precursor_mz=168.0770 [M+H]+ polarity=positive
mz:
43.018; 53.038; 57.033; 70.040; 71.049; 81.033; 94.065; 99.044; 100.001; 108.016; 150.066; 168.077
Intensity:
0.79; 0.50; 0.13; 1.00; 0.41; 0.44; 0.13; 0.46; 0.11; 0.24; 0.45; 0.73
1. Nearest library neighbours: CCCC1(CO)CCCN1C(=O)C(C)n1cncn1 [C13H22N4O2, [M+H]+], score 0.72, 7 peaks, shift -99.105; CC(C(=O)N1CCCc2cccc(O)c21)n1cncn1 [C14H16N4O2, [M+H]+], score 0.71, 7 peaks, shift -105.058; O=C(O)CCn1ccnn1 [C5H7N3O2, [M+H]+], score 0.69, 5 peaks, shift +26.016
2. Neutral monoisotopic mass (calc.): 167.0695
3. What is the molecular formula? C7H9N3O2
4. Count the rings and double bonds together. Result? 5
5. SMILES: O=C(O)C1CC(n2ccnn2)C1
6. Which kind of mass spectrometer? Orbitrap ID-X, MSn scans merged into one pseudo-MS2
7. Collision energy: merged NCE 20/30/40/60
